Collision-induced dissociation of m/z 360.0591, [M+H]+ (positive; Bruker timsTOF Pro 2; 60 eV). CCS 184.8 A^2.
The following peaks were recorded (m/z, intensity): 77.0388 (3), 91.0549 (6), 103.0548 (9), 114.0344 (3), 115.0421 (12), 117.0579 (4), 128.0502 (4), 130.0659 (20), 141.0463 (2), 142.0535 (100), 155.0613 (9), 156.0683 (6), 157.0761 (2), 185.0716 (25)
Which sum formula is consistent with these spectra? C15H13N5O2S2. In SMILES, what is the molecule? c1cn(-c2cccc(C)c2)nc(C(=O)Nc2nnc(SC)s2)c1=O. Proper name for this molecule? 1-(3-methylphenyl)-N-[5-(methylsulfanyl)-1,3,4-thiadiazol-2-yl]-4-oxo-1,4-dihydropyridazine-3-carboxamide.
